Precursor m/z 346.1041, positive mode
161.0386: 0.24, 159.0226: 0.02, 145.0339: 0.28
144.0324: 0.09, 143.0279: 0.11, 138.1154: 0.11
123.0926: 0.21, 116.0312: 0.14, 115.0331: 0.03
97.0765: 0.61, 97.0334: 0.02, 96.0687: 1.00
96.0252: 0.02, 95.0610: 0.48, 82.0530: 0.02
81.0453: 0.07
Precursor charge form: [M+H]+. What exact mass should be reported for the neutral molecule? 345.0959. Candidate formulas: C10H21Cl2N5O4 (-0.7 ppm), C14H17F2N3O3S (+2.8 ppm), C13H19N3O6S (-7.6 ppm); 81 CHNOPSFCl formulas within 10 ppm. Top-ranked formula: C14H17F2N3O3S. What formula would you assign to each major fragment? 116.0312 C5H4F2N+; 97.0765 C5H9N2+; 96.0687 C5H8N2+. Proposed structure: Cc1nn(C(C)C)c(C)c1S(=O)(=O)Nc1c(O)cc(F)cc1F. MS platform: Bruker timsTOF Pro 2. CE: 60 eV. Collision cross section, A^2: 172.0.
